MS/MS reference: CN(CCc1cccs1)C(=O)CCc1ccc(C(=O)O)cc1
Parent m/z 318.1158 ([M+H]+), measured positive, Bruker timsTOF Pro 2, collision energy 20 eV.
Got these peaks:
s, >30% | 111.027 142.069 208.097 318.116
m, 5-30% | 149.060 190.087
w, <5% | 105.070 131.049 177.055 220.098 300.106
CCS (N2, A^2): 173.6
